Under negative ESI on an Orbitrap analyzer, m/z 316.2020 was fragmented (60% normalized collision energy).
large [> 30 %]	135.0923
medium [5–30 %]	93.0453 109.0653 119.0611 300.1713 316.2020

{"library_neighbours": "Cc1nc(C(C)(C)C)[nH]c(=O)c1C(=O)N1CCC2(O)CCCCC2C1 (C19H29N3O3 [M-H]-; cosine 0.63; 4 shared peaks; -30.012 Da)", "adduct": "[M-H]-", "candidate_formulas": "C13H28ClN7 (-0.6 ppm), C13H27F4N3O (+0.8 ppm), C18H27N3O2 (-3.3 ppm), C16H26F3N3 (+4.4 ppm); 6 CHNOPSFCl formulas within 5 ppm", "formula": "C18H27N3O2", "smiles": "CC(C)c1cncc(NC(=O)C2CCC(C(=O)N(C)C)CC2)c1"}
